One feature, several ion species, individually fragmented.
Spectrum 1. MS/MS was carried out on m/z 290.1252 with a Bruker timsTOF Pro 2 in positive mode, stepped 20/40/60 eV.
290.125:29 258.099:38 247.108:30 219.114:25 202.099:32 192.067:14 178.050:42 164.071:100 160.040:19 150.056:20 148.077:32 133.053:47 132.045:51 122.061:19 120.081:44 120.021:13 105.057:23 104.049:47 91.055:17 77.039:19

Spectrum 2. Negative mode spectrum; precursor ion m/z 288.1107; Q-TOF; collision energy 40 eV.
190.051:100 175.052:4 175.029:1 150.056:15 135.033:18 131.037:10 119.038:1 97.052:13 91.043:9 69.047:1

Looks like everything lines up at 289.1179 from 290.1252 as [M+H]+, 289.1180 from 288.1107 as [M-H]- neutral.
1. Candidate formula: C13H15N5O3
2. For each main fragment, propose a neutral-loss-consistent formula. from the [M-H]- precursor, 190.051 C10H8NO3-; 150.056 C8H8NO2-; 97.052 C3H5N4-; 91.043 C6H5N-
3. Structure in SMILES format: CCc1nnnn1CC(=O)Nc1ccc(C(=O)OC)cc1
